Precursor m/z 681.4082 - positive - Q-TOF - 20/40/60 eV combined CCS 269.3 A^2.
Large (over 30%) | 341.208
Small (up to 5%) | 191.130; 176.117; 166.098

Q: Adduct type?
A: [2M+H]+
Q: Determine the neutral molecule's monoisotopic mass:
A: 340.2012
Q: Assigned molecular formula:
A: C18H24N6O
Q: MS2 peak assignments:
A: 341.208 C18H25N6O+; 191.130 C10H15N4+; 176.117 C10H14N3+
Q: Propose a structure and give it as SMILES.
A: CCc1nnc(C)cc1C(=O)N1CCCC1c1ccc(N(C)C)nn1
Q: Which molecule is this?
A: 6-[1-(3-ethyl-6-methylpyridazine-4-carbonyl)pyrrolidin-2-yl]-N,N-dimethylpyridazin-3-amine
